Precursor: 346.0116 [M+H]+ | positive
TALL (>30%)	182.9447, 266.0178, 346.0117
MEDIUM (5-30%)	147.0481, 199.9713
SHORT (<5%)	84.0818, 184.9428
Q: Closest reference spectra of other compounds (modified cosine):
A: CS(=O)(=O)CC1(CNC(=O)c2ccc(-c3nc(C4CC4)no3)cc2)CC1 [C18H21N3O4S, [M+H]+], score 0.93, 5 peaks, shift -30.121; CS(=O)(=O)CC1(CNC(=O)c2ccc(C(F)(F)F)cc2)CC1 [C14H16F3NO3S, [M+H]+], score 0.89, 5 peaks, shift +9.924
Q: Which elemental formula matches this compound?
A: C13H16BrNO3S
Q: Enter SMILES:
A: CS(=O)(=O)CC1(CNC(=O)c2ccc(Br)cc2)CC1
Q: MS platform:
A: Bruker timsTOF Pro 2
Q: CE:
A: 20 eV
Q: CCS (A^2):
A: 168.8
